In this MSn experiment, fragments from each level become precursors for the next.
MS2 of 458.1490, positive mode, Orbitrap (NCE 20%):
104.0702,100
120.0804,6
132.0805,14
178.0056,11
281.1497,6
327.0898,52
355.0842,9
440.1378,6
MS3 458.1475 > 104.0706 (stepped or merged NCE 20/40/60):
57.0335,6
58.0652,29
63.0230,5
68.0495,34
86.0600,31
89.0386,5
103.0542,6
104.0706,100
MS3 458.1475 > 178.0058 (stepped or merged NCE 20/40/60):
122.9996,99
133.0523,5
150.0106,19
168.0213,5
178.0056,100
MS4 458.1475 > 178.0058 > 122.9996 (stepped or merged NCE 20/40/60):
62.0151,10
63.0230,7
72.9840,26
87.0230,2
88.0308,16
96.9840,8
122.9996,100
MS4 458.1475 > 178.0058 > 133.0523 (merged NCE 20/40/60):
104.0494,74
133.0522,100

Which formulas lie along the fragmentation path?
C23H25ClN3O5+ -(C19H15ClN2O3)-> C4H10NO2+
C23H25ClN3O5+ -(C14H20N2O4)-> C9H5ClNO+ -(C2HNO)-> C7H4Cl+
Name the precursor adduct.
[M+H]+
Formula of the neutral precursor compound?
C23H24ClN3O5
Structure, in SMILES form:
c1ccccc1CC(NC(=O)c1cc2cc(Cl)ccc2[nH]1)C(O)C(=O)N1CC(O)C(O)C1
So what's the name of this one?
Ingliforib
